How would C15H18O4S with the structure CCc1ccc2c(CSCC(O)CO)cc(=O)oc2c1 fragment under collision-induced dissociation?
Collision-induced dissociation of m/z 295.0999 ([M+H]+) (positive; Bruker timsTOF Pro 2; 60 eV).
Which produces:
Peak: 91.055, Intensity: 32.5; Peak: 115.054, Intensity: 63.5; Peak: 128.062, Intensity: 53.6; Peak: 131.049, Intensity: 15.8; Peak: 144.057, Intensity: 33.8; Peak: 145.065, Intensity: 100.0; Peak: 159.081, Intensity: 24.3; Peak: 173.060, Intensity: 39.0
